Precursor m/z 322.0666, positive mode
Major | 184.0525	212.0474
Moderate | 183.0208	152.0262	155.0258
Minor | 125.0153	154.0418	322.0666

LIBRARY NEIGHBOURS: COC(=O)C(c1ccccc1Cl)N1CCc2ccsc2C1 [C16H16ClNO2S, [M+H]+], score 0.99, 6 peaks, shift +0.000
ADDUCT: [M+H]+
CANDIDATE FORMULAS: C16H16ClNO2S (+0.9 ppm), C9H15F3NO6P (+1.3 ppm), C14H9F6NO (+1.5 ppm), C12H17FNO4PS (-2.1 ppm), C13H17ClFNO3S (-2.6 ppm); 35 CHNOPSFCl formulas within 5 ppm
FORMULA: C16H16ClNO2S
FRAGMENTS: 212.0474 C10H11ClNO2+, 184.0525 C9H11ClNO+, 183.0208 C9H8ClO2+, 155.0258 C8H8ClO+, 152.0262 C8H7ClN+
CLASS: Carboxylic acids and derivatives / Amino acids, peptides, and analogues
GROUPS: ester, methoxy, tertiary amine, benzene ring, thiophene, aryl chloride
NAME: clopidogrel
SMILES: COC(=O)C(c1ccccc1Cl)N1CCc2sccc2C1
INSTRUMENT: Orbitrap ID-X
COLLISION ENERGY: NCE 30
